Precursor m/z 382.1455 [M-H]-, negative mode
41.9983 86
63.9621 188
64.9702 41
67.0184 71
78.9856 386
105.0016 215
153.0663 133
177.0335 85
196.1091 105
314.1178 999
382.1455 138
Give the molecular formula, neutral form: C17H25N3O5S
Class-specific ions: 41.9983 = cyanate
Predicted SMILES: N1(CCNC(=O)C2CCCCN2C(=O)c2ccco2)CCS(=O)(=O)CC1
Instrument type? Orbitrap ID-X, MSn scans merged into one pseudo-MS2
Energy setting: merged NCE 15/20/40/60
